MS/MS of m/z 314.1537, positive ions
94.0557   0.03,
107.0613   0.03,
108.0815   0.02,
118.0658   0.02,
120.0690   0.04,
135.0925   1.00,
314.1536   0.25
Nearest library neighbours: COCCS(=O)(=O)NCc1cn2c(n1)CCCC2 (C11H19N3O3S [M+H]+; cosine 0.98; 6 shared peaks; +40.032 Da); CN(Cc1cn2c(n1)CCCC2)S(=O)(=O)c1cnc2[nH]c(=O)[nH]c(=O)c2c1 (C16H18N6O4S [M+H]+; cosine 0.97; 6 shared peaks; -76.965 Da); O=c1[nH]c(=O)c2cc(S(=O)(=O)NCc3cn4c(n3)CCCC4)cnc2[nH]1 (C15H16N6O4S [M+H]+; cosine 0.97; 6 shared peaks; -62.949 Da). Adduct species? [M+H]+. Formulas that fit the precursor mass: C14H23N3O3S (+1.3 ppm), C13H25ClFNO4 (+2.6 ppm), C12H25FNO5P (+3.1 ppm); 34 CHNOPSFCl formulas within 10 ppm. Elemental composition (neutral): C14H23N3O3S. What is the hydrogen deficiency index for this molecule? 5. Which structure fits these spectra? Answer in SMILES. O=S(=O)(CCC1CCCO1)NCc1cn2c(n1)CCCC2. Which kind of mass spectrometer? Bruker timsTOF Pro 2. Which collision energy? stepped 20/40/60 eV. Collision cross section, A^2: 174.7.
